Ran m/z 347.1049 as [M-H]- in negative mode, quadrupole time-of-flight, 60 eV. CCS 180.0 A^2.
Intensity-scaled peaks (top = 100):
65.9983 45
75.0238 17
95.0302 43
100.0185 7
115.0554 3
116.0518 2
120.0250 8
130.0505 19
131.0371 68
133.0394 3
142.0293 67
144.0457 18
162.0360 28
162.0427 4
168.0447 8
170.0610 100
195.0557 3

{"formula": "C17H17FN2O5", "rdbe": "10", "smiles": "O=C(O)C1COCCN1C(=O)CCc1ncc(-c2ccccc2F)o1"}
